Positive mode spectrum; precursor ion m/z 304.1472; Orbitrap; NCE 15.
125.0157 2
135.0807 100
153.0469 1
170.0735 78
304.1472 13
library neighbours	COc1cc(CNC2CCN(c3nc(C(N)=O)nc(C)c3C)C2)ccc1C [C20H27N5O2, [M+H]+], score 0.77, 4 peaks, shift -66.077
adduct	[M+H]+
candidate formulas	C13H19F2N3O3 (+1.6 ppm), C8H23ClFN7S (-3.0 ppm), C18H22ClNO (+3.1 ppm), C7H20F2N7O2P (+5.0 ppm); 15 CHNOPSFCl formulas within 5 ppm
formula	C18H22ClNO
fragments	170.0735 C9H13ClN+; 135.0807 C9H11O+
groups	methoxy; secondary amine; benzene ring; aryl chloride
name	Tecalcet
smiles	Clc1ccccc1CCCNC(C)c1cccc(OC)c1
